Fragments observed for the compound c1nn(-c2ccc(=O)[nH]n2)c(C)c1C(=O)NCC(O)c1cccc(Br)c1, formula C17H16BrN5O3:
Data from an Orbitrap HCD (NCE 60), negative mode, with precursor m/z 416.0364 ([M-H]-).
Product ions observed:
{41.9981 / 0.131, 64.0187 / 0.139, 65.9980 / 0.030, 78.9184 / 1.000, 81.0453 / 0.043, 82.0292 / 0.031, 84.0085 / 0.058, 104.0376 / 0.024, 105.0453 / 0.257, 110.0355 / 0.656, 117.0452 / 0.039, 119.0609 / 0.066, 132.0324 / 0.038, 133.0515 / 0.127, 134.0355 / 0.107, 147.0557 / 0.073, 148.0512 / 0.075, 173.0462 / 0.133, 174.0537 / 0.039, 175.0619 / 0.228}
